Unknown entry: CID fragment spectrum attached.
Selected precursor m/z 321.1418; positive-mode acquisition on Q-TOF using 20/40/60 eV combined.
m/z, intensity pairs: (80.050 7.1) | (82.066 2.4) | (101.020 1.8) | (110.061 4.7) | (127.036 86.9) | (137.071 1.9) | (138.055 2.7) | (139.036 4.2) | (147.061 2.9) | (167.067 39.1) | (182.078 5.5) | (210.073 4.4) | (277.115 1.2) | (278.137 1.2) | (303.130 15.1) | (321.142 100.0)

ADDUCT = [M+H]+
NEUTRAL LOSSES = H2O (water) to 303.130
FORMULA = C17H18F2N2O2
GROUPS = amide; nitrile; benzene ring; pyrrolidine; aryl fluoride
NAME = 4-[3-(2,6-difluorophenyl)pyrrolidine-1-carbonyl]oxane-4-carbonitrile
SMILES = N#CC1(C(=O)N2CCC(c3c(F)cccc3F)C2)CCOCC1
